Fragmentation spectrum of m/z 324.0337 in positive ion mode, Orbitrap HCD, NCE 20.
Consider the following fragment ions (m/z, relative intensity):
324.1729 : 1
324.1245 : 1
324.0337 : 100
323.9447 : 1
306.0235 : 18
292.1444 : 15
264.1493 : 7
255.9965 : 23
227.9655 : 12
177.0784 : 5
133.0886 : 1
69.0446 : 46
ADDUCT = [M+H]+
FORMULA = C13H14BrN3O2
SMILES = O=C(O)c1cc(Br)cc(NCCCn2ccnc2)c1
